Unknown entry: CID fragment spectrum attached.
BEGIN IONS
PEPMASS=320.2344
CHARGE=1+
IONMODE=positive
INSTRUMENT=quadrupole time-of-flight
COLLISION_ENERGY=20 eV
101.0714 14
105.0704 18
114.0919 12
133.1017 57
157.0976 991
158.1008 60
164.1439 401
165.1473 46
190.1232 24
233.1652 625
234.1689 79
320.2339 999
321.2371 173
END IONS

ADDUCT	[M+H]+
NEUTRAL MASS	319.2260
FORMULA	C18H29N3O2
RDBE	6
SMILES	Cc1ccc(CC(C)N(C)C(=O)NCCN2CCOCC2)cc1
NAME	3-methyl-3-[1-(4-methylphenyl)propan-2-yl]-1-[2-(morpholin-4-yl)ethyl]urea
